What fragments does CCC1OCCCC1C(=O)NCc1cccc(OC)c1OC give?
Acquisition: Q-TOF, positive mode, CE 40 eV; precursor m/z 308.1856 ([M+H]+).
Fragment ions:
Dominant (above 30% of base peak): 136.0522 [C8H8O2+]. Intermediate (5-30%): 91.0542 [C7H7+] / 135.0445 [C8H7O2+] / 151.0757 [C9H11O2+]. Minor (below 5%): 113.0965 [C7H13O+] / 121.0650 [C8H9O+] / 123.0807 [C8H11O+].
